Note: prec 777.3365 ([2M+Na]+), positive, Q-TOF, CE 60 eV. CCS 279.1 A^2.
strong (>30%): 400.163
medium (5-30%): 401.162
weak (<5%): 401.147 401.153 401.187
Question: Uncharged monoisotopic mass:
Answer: 377.1739
Question: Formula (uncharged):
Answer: C22H23N3O3
Question: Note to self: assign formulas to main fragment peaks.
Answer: 400.163 C22H23N3NaO3+
